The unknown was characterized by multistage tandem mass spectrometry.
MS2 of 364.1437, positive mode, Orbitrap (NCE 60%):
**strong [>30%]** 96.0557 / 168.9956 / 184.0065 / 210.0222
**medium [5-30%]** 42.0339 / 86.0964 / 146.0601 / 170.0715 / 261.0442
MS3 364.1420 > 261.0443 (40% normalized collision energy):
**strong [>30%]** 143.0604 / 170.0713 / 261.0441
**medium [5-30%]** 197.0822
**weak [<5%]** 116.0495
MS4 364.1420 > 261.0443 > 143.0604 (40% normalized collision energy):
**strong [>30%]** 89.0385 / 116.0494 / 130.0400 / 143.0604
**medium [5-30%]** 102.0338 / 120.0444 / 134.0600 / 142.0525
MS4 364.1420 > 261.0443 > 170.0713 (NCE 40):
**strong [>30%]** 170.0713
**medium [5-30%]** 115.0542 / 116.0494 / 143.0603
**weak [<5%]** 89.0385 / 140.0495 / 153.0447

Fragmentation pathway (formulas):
C16H22N5O3S+ -(C5H13NO)-> C11H9N4O2S+
Ion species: [M+H]+. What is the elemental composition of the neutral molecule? C16H21N5O3S. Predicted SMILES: O=C(NCCn1cncn1)c1ccccc1S(=O)(=O)N1CCCCC1.
